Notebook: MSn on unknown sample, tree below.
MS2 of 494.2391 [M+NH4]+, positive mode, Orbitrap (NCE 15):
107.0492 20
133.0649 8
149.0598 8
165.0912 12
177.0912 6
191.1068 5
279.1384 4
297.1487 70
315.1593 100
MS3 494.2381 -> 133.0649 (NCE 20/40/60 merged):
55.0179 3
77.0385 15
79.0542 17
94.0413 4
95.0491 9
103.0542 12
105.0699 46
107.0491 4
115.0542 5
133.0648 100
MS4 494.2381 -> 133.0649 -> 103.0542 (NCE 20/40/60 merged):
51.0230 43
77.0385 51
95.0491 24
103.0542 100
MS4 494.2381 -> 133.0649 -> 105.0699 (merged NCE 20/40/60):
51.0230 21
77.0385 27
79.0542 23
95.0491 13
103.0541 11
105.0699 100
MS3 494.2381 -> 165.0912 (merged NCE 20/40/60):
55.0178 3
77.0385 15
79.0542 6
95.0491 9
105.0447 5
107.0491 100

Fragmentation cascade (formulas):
C25H36NO9+ -(C16H27NO8)-> C9H9O+ -(CH2O)-> C8H7+
C25H36NO9+ -(C16H27NO8)-> C9H9O+ -(CO)-> C8H9+
C25H36NO9+ -(C15H23NO7)-> C10H13O2+
Formula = C25H32O9
Np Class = Shikimates and Phenylpropanoids; Diarylheptanoids; Linear diarylheptanoids
Smiles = O=C(CCc1ccc(O)cc1)CC(CCc1ccc(O)cc1)OC1OC(CO)C(O)C(O)C1O
Name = 1,7-bis(4-hydroxyphenyl)-5-[(2R,3R,4S,5S,6R)-3,4,5-trihydroxy-6-(hydroxymethyl)oxan-2-yl]oxyheptan-3-one
Main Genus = Betula
